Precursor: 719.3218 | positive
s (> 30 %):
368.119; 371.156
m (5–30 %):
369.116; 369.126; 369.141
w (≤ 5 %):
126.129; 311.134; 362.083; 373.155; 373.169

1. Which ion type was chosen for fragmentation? [2M+Na]+
2. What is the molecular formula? C16H23F3N2O3
3. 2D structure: FC(F)(F)CN1CCCC(N2CC3CCCC3C2C(=O)OC)C1=O
4. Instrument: Bruker timsTOF Pro 2
5. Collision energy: stepped 20/40/60 eV
6. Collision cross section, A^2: 245.1
